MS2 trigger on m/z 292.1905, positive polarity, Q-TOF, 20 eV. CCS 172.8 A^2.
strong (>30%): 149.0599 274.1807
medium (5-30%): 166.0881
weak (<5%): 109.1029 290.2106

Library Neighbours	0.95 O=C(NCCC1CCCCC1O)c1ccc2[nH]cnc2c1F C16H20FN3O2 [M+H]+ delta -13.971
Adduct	[M+H]+
Neutral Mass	291.1834
Candidate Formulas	C17H25NO3 (-0.8 ppm), C10H22FN7O2 (+4.5 ppm), C14H26FNO4 (-4.7 ppm), C13H21N7O (+8.5 ppm), C15H22FN5 (-9.3 ppm); 10 CHNOPSFCl formulas within 10 ppm
Formula	C17H25NO3
Smiles	COc1ccc(C(=O)NCC2(O)CCCCCC2)c(C)c1
